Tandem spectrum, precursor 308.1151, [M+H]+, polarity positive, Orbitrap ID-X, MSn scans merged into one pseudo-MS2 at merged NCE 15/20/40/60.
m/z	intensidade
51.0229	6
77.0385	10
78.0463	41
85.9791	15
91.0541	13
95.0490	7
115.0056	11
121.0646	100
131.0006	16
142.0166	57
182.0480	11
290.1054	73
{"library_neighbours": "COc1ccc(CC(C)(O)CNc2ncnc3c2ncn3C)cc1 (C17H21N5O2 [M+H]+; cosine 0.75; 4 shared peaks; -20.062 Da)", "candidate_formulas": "C12H22Cl2F3N (-1.0 ppm), C15H18ClN3O2 (-3.0 ppm), C8H14F5N5O2 (+3.4 ppm); 21 CHNOPSFCl formulas within 5 ppm", "formula": "C15H18ClN3O2", "smiles": "c1nc(NCC(C)(O)Cc2ccc(OC)cc2)ncc1Cl"}
